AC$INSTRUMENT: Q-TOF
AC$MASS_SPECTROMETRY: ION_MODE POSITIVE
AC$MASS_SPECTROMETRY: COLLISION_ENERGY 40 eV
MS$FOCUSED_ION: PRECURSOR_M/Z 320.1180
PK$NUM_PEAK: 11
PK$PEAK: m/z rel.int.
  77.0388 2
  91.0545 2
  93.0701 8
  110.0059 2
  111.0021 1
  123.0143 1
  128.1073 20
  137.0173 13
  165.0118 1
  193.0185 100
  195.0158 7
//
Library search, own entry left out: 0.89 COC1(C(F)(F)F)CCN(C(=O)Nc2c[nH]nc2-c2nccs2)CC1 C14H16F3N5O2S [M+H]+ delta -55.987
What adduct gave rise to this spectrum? [M+H]+
Identify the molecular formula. C14H17N5O2S
Any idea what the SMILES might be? O=C(Nc1c[nH]nc1-c1nccs1)N1C2CCC1CC(O)C2
